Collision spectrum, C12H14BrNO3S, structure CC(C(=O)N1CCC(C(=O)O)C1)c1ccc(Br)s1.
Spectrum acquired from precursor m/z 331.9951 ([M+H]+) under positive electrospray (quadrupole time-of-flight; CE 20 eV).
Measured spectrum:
331.995|100
188.938|70
116.071|42
98.061|8
313.984|5
142.051|2
111.027|2
Ion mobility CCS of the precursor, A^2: 164.3
